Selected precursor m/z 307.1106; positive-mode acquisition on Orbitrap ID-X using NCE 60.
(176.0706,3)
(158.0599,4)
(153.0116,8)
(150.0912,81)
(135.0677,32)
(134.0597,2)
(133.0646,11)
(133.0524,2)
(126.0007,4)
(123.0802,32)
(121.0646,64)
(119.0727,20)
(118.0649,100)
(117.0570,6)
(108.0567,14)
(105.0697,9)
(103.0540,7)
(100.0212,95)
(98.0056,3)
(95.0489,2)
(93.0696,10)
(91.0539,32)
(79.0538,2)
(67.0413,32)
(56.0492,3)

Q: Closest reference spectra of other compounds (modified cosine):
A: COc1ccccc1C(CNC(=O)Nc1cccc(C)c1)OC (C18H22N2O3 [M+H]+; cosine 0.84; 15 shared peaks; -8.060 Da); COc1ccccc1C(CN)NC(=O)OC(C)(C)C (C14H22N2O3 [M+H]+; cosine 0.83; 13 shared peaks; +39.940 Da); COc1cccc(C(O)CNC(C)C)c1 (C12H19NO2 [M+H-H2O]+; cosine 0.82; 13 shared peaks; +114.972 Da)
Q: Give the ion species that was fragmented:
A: [M+H]+
Q: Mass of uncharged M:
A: 306.1038
Q: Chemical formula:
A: C15H18N2O3S
Q: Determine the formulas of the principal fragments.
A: 150.0912 C9H12NO+; 135.0677 C8H9NO+; 123.0802 C8H11O+; 121.0646 C8H9O+; 119.0727 C8H9N+; 118.0649 C8H8N+; 100.0212 C4H6NS+; 91.0539 C7H7+
Q: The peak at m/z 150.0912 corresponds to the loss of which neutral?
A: C6H7NO2S
Q: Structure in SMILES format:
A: COc1cccc(C(CNC(=O)Nc2cccs2)OC)c1
